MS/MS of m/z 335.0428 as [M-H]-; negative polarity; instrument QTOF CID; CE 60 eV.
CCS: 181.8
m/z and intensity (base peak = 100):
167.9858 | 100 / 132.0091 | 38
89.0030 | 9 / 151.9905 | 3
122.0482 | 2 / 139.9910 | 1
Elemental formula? C15H13ClN2O5. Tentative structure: O=C(O)COc1ccc(NC(=O)c2cc(C3CC3)no2)cc1Cl.
